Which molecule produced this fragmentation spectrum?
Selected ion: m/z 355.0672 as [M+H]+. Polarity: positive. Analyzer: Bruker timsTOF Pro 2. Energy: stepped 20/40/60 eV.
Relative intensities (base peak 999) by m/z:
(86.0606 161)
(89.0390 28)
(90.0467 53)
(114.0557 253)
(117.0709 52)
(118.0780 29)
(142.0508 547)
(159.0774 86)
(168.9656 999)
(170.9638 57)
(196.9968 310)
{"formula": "C15H19BrN2O3", "groups": "amide, lactam, benzene ring, morpholine, aryl bromide", "smiles": "C1COCC(=O)N1CC(=O)NC(C)(C)c1ccccc1Br"}
